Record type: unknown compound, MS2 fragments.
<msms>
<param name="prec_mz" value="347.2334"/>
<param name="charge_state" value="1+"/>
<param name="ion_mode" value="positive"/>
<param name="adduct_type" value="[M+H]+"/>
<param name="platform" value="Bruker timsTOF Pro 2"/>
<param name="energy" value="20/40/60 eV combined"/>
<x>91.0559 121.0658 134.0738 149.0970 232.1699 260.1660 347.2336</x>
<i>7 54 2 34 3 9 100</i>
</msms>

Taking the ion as [M+H]+, the neutral mass is 347.2334 - 1.0073 = 346.2261 Da.
Accurate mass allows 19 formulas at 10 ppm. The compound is C20H30N2O3 (+1.4 ppm, 7 rings plus double bonds).
Here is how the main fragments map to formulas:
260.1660 C16H22NO2+, loss of morpholine (C4H9NO)
149.0970 C10H13O+, loss of C10H18N2O2
121.0658 C8H9O+, loss of C12H22N2O2
91.0559 C7H7+, loss of C13H24N2O3; benzyl/tropylium
Rough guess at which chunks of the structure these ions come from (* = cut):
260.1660 *C(=O)C1CCCN(CC(C)c2ccc(OC)cc2)C1
149.0970 *CC(C)c1ccc(OC)cc1
Compound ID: 4-{1-[2-(4-methoxyphenyl)propyl]piperidine-3-carbonyl}morpholine; molecular formula C20H30N2O3; SMILES COc1ccc(C(C)CN2CCCC(C(=O)N3CCOCC3)C2)cc1
